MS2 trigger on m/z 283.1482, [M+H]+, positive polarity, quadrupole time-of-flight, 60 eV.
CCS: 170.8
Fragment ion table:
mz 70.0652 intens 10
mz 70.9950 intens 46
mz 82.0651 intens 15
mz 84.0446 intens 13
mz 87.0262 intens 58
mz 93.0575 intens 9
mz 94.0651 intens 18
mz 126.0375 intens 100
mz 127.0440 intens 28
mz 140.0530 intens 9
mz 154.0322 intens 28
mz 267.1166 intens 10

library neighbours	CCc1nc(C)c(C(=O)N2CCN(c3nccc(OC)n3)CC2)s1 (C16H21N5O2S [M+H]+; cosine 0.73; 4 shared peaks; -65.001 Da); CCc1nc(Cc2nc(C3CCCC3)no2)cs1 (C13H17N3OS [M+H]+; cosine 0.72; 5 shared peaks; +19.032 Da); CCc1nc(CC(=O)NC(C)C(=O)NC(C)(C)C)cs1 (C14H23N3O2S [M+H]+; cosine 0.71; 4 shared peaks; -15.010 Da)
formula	C14H22N2O2S
fragments	154.0322 C7H8NOS+, 126.0375 C6H8NS+, 94.0651 C6H8N+
groups	amide; morpholine; thiazole
smiles	C1C(C)OC(C)CN1C(=O)c1sc(C(C)C)nc1C
name	2,6-dimethyl-4-[4-methyl-2-(propan-2-yl)-1,3-thiazole-5-carbonyl]morpholine
